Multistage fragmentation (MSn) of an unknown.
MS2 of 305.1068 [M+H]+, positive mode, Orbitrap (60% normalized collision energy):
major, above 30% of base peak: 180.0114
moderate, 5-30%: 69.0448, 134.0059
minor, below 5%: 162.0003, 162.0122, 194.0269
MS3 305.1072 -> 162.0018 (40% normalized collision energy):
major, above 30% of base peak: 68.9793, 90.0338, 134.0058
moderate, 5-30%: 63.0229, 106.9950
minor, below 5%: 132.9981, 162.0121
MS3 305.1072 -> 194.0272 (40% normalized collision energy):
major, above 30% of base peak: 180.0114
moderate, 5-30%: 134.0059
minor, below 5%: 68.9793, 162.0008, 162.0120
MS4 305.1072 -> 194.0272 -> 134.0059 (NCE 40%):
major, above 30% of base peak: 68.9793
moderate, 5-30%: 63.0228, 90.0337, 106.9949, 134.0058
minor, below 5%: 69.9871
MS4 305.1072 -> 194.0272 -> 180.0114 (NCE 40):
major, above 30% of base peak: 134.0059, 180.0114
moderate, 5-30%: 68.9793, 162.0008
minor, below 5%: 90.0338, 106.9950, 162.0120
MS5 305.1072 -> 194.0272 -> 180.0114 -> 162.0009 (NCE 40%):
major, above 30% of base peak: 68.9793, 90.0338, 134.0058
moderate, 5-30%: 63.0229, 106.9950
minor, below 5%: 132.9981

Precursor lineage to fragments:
C14H17N4O2S+ -(C6H13N3O)-> C8H4NOS+
C14H17N4O2S+ -(C5H9N3)-> C9H8NO2S+ -(C2H4O2)-> C7H4NS+
C14H17N4O2S+ -(C5H9N3)-> C9H8NO2S+ -(CH2)-> C8H6NO2S+ -(H2O)-> C8H4NOS+
formula: C14H16N4O2S
smiles: COC(=O)c1cc2cc(CNCCn3ccnc3)sc2[nH]1
